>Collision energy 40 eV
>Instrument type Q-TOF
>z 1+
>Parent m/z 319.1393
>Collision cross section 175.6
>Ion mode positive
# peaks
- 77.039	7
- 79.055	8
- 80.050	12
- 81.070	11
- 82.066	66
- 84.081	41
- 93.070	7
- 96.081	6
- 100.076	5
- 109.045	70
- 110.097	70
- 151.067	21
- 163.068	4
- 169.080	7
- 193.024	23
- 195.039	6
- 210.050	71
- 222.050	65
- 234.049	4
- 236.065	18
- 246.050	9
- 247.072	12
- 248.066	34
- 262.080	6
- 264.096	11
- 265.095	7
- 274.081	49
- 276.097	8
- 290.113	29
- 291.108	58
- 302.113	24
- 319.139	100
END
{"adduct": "[M+H]+", "neutral_mass": "318.1314", "precursor_ion": "C16H20FN4S+", "fragments": "210.050 C9H9FN3S+, 110.097 C7H12N+, 109.045 C7H6F+", "diagnostic_ions": "109.045 = fluorobenzyl", "formula": "C16H19FN4S", "rdbe": "9", "groups": "secondary amine, aniline nitrogen, benzene ring, pyrrolidine, aryl fluoride", "smiles": "Fc1ccc(Cc2nnc(N3CCC4CCC(C3)N4)s2)cc1"}
